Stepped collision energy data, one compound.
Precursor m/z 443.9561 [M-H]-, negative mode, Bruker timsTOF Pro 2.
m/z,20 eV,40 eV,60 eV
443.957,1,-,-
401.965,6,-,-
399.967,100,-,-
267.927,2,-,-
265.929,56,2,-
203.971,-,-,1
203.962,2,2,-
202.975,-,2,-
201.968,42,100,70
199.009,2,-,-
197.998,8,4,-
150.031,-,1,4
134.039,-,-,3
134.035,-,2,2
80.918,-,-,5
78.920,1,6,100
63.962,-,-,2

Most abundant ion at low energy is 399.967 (C15H12BrFNO4S-); at high energy it is 78.920 (Br-).
Question: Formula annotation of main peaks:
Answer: 399.967 C15H12BrFNO4S-; 265.929 C7H6BrFNO2S-; 201.968 C7H6BrFN-; 78.920 Br-
Question: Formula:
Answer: C16H13BrFNO6S
Question: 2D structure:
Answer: CN(c1ccc(Br)cc1F)S(=O)(=O)c1cc2c(c(C(=O)O)c1)OCCO2
Question: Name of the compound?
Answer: 7-[(4-bromo-2-fluorophenyl)(methyl)sulfamoyl]-2,3-dihydro-1,4-benzodioxine-5-carboxylic acid
